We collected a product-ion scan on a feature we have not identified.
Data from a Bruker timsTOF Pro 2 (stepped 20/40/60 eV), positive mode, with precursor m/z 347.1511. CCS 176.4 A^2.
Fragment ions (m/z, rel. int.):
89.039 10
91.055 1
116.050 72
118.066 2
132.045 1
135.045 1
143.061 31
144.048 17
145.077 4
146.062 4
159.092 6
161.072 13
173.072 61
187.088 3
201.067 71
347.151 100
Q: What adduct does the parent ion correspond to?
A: [M+H]+
Q: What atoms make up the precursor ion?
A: C20H19N4O2+
Q: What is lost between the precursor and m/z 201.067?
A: C9H10N2
Q: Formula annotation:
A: C20H18N4O2
Q: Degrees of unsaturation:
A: 14
Q: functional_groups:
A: amide, nitrile, benzene ring, pyrimidine
Q: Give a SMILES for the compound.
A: c1ccc(CN(C)C(=O)Cn2cnc3c(C)cccc3c2=O)cc1C#N
